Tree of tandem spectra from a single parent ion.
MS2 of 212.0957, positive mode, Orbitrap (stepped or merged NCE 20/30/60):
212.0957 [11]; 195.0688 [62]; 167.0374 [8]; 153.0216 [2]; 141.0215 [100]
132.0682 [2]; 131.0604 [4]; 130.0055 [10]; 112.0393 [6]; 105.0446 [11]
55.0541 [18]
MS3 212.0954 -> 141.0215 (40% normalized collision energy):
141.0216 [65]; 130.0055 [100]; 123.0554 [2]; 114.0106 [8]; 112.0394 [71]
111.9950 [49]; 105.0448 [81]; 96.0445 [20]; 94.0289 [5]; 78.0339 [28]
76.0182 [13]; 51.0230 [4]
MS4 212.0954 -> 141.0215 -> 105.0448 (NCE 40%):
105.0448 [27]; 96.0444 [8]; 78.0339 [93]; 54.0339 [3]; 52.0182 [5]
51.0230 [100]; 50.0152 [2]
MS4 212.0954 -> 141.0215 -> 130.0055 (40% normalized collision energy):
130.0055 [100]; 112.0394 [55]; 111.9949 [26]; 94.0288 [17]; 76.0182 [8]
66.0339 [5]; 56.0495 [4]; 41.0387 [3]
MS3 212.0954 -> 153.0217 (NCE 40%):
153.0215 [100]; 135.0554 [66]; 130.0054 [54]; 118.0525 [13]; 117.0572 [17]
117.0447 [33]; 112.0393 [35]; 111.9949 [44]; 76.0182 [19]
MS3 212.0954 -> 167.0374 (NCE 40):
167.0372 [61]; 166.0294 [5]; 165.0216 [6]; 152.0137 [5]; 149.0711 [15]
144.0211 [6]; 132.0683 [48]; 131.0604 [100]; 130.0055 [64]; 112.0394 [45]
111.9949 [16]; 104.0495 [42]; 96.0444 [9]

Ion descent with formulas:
C10H15ClN3+ -(C4H9N)-> C6H6ClN2+ -(ClH)-> C6H5N2+
C10H15ClN3+ -(C3H9N)-> C7H6ClN2+
C10H15ClN3+ -(C2H7N)-> C8H8ClN2+
adduct: [M+H]+
formula: C10H14ClN3
class: Organonitrogen compounds / Amines
smiles: NC1CCN(c2cccc(Cl)n2)CC1
